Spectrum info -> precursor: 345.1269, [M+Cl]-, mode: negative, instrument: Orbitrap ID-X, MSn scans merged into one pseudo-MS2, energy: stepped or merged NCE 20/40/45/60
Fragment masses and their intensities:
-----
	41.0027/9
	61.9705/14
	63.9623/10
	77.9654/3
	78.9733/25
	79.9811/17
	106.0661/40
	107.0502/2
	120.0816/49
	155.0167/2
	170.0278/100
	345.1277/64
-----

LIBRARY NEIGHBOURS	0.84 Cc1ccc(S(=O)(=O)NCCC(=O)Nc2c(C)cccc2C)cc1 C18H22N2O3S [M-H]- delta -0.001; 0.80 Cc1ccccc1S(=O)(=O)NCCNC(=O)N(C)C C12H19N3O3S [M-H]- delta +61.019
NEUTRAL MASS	310.1560
FORMULA	C15H23ClN4O
PRECURSOR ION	C15H23Cl2N4O-
RDBE	6
SMILES	CN(c1ncc(Cl)cn1)C1CCN(CC2CCCO2)CC1
